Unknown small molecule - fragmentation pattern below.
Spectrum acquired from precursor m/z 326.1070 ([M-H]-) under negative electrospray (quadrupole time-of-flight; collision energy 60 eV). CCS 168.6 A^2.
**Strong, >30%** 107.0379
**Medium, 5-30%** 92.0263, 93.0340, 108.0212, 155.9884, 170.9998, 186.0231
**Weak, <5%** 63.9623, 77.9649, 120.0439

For [M-H]- the neutral molecule weighs 326.1070 + 1.0073 = 327.1143.
There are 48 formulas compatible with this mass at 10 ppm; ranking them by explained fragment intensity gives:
C15H21NO5S +0.7 ppm, 100%
C9H22N5O4PS +3.9 ppm, 100%
C13H20F3NO3S +8.2 ppm, 100%
C13H23F2NO2S2 +1.4 ppm, 99%
C12H22FNO6S -2.8 ppm, 99%
Fragment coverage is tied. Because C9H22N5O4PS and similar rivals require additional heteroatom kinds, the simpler C15H21NO5S is chosen (+0.7 ppm; RDBE 6).
Going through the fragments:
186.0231 C7H8NO3S-, loss of C8H12O2
170.9998 C6H5NO3S-, loss of C9H15O2
155.9884 C6H4O3S-, loss of C9H16NO2
108.0212 C6H4O2-, loss of C9H16NO3S
107.0379 C6H5NO-, loss of C9H15O4S
93.0340 C6H5O-, loss of C9H15NO4S
92.0263 C6H4O-, loss of C9H16NO4S
Product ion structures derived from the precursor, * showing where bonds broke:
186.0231 *NS(=O)(=O)c1ccc(OC)cc1
170.9998 *NS(=O)(=O)c1ccc(O*)cc1
155.9884 *Oc1ccc(S(*)(=O)=O)cc1
93.0340 *Oc1ccc(*)cc1
Formula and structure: C15H21NO5S; COc1ccc(S(=O)(=O)NCC2CCC(C(=O)O)CC2)cc1
